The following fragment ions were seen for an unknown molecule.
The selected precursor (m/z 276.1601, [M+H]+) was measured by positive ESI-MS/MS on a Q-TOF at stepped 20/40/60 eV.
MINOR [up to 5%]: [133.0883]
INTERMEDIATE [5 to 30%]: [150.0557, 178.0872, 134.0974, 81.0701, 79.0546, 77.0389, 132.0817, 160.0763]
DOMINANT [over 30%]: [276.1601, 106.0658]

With [M+H]+ as the ion type, we get M = 276.1601 - 1.0073 = 275.1528.
Candidates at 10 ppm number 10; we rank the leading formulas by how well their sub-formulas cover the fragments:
C16H21NO3 +2.5 ppm, 98%
C9H21N7OS 0.0 ppm, 90%
C9H18FN7O2 +8.1 ppm, 79%
Top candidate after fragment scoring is C16H21NO3 at +2.5 ppm with RDBE 7.
Fragment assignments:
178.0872 C10H12NO2+, loss of C6H10O
150.0557 C8H8NO2+, loss of C8H14O
134.0974 C9H12N+, loss of C7H10O3
106.0658 C7H8N+, loss of C9H14O3
81.0701 C6H9+, loss of C10H13NO3
79.0546 C6H7+, loss of C10H15NO3
77.0389 C6H5+, loss of C10H17NO3; phenyl
Annotated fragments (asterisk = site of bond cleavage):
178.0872 *N1CCCc2c(C(=O)O)cccc21
134.0974 *c1cccc2c1CCCN2*
With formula C16H21NO3, the structure that explains the spectrum is c12cccc(C(=O)O)c1CCCN2C(=O)CCC(C)C.
